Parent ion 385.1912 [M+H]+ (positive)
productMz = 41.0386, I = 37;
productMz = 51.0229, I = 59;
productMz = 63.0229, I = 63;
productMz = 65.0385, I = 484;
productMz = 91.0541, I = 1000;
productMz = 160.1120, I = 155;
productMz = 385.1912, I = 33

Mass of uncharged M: 384.1838. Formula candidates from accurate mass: C25H24N2O2 (+0.4 ppm), C14H29FN4O5S (-0.9 ppm), C14H27ClF2N6O2 (-3.3 ppm), C20H24F4N2O (+3.8 ppm); 43 CHNOPSFCl formulas within 5 ppm. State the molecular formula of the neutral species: C25H24N2O2. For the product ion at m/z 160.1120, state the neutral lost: C14H11NO2. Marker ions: 91.0541 = benzyl/tropylium. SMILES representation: O=C(c1ccccc1)c1ccccc1NC(=O)C1CCCN1Cc1ccccc1. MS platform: Orbitrap ID-X, MSn scans merged into one pseudo-MS2. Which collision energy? stepped or merged NCE 20/30/40/60.
